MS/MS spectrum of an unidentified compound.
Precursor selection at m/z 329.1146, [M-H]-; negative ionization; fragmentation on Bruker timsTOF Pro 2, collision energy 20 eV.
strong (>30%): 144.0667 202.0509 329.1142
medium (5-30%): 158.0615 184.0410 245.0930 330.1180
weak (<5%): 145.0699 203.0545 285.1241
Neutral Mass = 330.1216
Precursor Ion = C17H17N2O5-
Fragments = 184.0410 C11H6NO2-, 158.0615 C10H8NO-, 144.0667 C6H10NO3-
Formula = C17H18N2O5
Rdbe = 10
Groups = carboxylic acid, amide, benzene ring, morpholine
Smiles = O=C(O)CC1CN(C(=O)Cc2coc(-c3ccccc3)n2)CCO1
